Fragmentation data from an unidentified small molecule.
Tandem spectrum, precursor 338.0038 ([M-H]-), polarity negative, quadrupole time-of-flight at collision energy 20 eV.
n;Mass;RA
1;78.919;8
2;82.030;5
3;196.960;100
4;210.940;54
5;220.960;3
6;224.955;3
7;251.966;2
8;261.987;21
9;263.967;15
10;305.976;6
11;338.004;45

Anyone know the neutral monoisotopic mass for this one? 339.0106. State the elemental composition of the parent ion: C14H13BrNO4-. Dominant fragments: 305.976 C13H9BrNO3-, 263.967 C11H7BrNO2-, 261.987 C12H9BrNO-, 224.955 C9H6BrO2-, 210.940 C8H4BrO2-, 196.960 C8H6BrO-, 82.030 C4H4NO-, 78.919 Br-. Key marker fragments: 78.919 = bromide. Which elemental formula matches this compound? C14H14BrNO4. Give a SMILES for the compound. COC(=O)C1(NC(=O)C2COc3ccc(Br)cc32)CC1. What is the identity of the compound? methyl 1-(5-bromo-2,3-dihydro-1-benzofuran-3-amido)cyclopropane-1-carboxylate.
